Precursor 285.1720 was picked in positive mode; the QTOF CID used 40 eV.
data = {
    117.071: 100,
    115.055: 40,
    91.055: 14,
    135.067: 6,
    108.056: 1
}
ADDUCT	[M+H]+
FORMULA	C16H20N4O
FRAGMENTS	117.071 C9H9+, 115.055 C9H7+, 91.055 C7H7+
GROUPS	methoxy, tertiary amine, benzene ring, pyrrolidine
SMILES	COC1CC(c2ncn[nH]2)N(CC=Cc2ccccc2)C1
